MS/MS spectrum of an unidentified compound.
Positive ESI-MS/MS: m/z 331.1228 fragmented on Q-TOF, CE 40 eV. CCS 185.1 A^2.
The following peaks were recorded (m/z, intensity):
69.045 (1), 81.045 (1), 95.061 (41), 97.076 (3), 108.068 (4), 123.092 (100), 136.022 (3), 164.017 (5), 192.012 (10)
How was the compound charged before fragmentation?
[M+H]+
Monoisotopic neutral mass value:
330.1150
The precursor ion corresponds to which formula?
C16H19N4O2S+
Determine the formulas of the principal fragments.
192.012 C9H6NO2S+, 164.017 C8H6NOS+, 123.092 C7H11N2+, 108.068 C6H8N2+, 95.061 C5H7N2+
Composition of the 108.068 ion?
C6H8N2+
Interpret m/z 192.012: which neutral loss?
C7H13N3
Anyone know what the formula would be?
C16H18N4O2S
Sum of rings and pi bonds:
10
Substructures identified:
amide; furan; imidazole; thiazole
Molecule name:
N-[1-(1-ethyl-1H-imidazol-2-yl)ethyl]-5-(2-methyl-1,3-thiazol-4-yl)furan-3-carboxamide
Report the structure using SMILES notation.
CCn1ccnc1C(C)NC(=O)c1coc(-c2csc(C)n2)c1
